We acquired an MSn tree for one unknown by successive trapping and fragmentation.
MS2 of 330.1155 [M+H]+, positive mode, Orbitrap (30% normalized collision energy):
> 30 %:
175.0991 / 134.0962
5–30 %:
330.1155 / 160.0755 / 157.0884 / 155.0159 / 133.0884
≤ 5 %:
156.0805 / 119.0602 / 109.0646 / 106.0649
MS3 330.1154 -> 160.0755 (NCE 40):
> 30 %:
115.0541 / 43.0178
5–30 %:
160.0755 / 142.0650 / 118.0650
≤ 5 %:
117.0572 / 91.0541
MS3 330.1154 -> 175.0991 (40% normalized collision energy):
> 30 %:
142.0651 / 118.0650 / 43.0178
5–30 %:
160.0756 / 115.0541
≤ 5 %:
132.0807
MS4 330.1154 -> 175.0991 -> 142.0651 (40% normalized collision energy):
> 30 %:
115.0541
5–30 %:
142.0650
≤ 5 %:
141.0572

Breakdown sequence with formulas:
C18H20NO3S+ -(C8H10O2S)-> C10H10NO+
C18H20NO3S+ -(C7H7O2S)-> C11H13NO+ -(CH5O)-> C10H8N+
Q: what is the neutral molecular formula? C18H19NO3S. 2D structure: Cc1ccc(S(=O)(=O)CC(=O)N2c3ccccc3CC2C)cc1. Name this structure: 2-methyl-1-{[(4-methylphenyl)sulfonyl]acetyl}indoline.
